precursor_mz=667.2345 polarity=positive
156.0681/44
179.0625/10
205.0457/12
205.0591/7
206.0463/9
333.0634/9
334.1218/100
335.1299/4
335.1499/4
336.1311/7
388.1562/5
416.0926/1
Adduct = [2M+H]+
Neutral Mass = 333.1147
Formula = C16H19N3O3S
Smiles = Cc1cc(C(=O)N2CCC(C(=O)O)CC2)c(C)n1-c1nccs1
Name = 1-[2,5-dimethyl-1-(1,3-thiazol-2-yl)-1H-pyrrole-3-carbonyl]piperidine-4-carboxylic acid
Instrument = Bruker timsTOF Pro 2
Collision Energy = 40 eV
Ccs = 244.0
